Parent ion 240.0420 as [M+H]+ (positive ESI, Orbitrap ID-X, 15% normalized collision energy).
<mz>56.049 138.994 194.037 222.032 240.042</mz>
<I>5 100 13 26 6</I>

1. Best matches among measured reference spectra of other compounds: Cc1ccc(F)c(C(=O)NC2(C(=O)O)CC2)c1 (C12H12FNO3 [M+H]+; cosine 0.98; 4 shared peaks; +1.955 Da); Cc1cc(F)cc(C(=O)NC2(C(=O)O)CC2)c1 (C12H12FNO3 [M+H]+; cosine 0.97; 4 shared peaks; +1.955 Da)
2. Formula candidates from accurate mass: C10H10NO4P (-0.1 ppm), C11H10ClNO3 (-0.8 ppm), C6H7F2N3O5 (-2.7 ppm); 11 CHNOPSFCl formulas within 5 ppm
3. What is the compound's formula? C11H10ClNO3
4. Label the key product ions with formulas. 222.032 C11H9ClNO2+, 194.037 C10H9ClNO+, 138.994 C7H4ClO+
5. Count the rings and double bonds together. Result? 7
6. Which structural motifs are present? carboxylic acid, amide, benzene ring, aryl chloride
7. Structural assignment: O=C(NC1(C(=O)O)CC1)c1ccccc1Cl
